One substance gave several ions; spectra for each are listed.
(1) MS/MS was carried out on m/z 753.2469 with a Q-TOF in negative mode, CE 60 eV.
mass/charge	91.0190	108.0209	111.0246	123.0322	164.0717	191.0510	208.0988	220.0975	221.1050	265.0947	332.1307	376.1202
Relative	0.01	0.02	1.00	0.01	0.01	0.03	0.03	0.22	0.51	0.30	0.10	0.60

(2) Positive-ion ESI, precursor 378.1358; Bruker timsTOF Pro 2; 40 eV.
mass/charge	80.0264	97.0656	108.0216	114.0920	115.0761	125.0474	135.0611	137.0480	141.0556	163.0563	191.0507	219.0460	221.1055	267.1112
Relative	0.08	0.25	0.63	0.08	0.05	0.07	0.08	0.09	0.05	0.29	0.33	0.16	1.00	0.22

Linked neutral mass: 377.1271 from 753.2469 as [2M-H]-; 377.1285 from 378.1358 as [M+H]+
FORMULA: C19H20FNO6
FRAGMENTS: from the [M+H]+ precursor, 219.0460 C12H8FO3+; 191.0507 C11H8FO2+; 163.0563 C10H8FO+; 114.0920 C6H12NO+; 97.0656 C6H9O+
SMILES: O=C(NC(C(=O)O)C1CCCOC1)c1ccc(COc2ccc(F)cc2)o1
NAME: 2-({5-[(4-fluorophenoxy)methyl]furan-2-yl}formamido)-2-(oxan-3-yl)acetic acid
